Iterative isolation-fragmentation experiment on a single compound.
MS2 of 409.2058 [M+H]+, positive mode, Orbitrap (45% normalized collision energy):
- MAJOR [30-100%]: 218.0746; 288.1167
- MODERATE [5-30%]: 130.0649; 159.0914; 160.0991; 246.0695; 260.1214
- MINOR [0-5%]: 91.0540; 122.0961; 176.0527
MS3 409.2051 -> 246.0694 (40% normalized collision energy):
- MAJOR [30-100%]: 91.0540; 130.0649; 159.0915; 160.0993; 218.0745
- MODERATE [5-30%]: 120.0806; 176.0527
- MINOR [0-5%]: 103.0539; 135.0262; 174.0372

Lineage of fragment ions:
C23H29N4OS+ -(C11H17N)-> C12H12N3OS+
Q: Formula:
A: C23H28N4OS
Q: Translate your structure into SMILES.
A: CCCn1c(CCc2ccccc2)nnc1SCC(=O)Nc1c(C)cccc1C
Q: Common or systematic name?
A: N-(2,6-dimethylphenyl)-2-{[5-(2-phenylethyl)-4-propyl-4H-1,2,4-triazol-3-yl]sulfanyl}acetamide
